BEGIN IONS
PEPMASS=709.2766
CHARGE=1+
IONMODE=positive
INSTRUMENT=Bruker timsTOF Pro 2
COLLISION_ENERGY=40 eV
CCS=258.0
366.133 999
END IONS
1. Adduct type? [2M+Na]+
2. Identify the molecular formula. C20H17N5O
3. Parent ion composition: C40H34N10NaO2+
4. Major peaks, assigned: 366.133 C20H17N5NaO+
